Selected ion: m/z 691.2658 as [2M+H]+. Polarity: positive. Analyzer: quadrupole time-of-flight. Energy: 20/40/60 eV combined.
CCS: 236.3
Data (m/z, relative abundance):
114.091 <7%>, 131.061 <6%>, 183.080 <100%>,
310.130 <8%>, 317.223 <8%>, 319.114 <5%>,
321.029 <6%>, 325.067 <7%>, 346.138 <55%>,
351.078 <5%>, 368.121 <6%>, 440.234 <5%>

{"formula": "C18H17F2N3O2", "groups": "amide; benzene ring", "smiles": "Cc1ccc2c(C(=O)NC(C)c3noc(C(F)F)n3)c(C)ccc2c1"}
